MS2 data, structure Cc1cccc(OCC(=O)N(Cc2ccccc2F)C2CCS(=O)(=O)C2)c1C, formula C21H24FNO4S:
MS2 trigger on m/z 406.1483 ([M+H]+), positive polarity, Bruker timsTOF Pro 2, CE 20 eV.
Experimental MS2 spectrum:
109.0452[999] [C7H6F+],256.0807[503] [C12H15FNO2S+],243.1187[383],148.0434[237] [C5H10NO2S+],406.1485[189] [C21H25FNO4S+],135.0808[154] [C9H11O+],244.0812[121] [C11H15FNO2S+],271.1139[90] [C17H16FO2+],310.1115[78] [C15H20NO4S+],163.0760[61],231.1176[58],105.0692[34] [C8H9+],388.1400[33] [C21H23FNO3S+],296.0964[24] [C14H18NO4S+],136.0423[21] [C4H10NO2S+]
